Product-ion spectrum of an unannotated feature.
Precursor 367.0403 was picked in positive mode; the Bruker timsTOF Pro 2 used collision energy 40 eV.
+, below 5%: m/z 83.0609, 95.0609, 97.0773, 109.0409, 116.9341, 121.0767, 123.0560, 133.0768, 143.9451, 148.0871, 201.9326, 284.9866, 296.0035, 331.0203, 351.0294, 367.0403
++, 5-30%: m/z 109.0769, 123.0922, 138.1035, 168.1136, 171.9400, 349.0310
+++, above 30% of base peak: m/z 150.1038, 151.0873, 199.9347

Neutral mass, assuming [M+H]+: 367.0403 - 1.0073 = 366.0330 Da.
Elemental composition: C14H15BrN4O3, +0.7 ppm, RDBE 9.
Peak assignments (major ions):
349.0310 C14H14BrN4O2+, loss of water (H2O)
199.9347 C6H3BrNO2+, loss of C8H13N3O
171.9400 C5H3BrNO+, loss of C9H13N3O2
168.1136 C8H14N3O+, loss of C6H2BrNO2
151.0873 C8H11N2O+, loss of C6H5BrN2O2
150.1038 C8H12N3+, loss of C6H4BrNO3
138.1035 C7H12N3+, loss of C7H4BrNO3
123.0922 C7H11N2+, loss of C7H5BrN2O3
109.0769 C6H9N2+, loss of C8H7BrN2O3
So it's Cn1ccnc1C1OCCC1NC(=O)c1c[nH]c(=O)c(Br)c1, which fits C14H15BrN4O3.
